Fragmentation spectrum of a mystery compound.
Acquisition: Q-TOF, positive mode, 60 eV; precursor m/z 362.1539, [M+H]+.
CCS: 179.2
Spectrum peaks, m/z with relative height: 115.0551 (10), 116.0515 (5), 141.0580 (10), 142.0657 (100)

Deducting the [M+H]+ adduct from the precursor gives 362.1539 - 1.0073 = 361.1466 Da.
Note: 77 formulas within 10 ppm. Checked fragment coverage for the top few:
C18H20F5NO +0.3 ppm, 100%
C16H17F2N7O +1.0 ppm, 100%
C18H23N3O3S +1.7 ppm, 100%
Both C18H23N3O3S and C18H20F5NO annotate the same product ions, yet the formula is C18H23N3O3S (+1.7 ppm, RDBE 9).
Here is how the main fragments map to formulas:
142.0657 C10H8N+, loss of C8H16N2O3S
116.0515 C5H10NS+, loss of C13H14N2O3
Record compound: 3-(2-methylpropyl)-4-[(quinolin-8-yl)methanesulfonyl]piperazin-2-one [C18H23N3O3S] CC(C)CC1C(=O)NCCN1S(=O)(=O)Cc1cccc2cccnc12
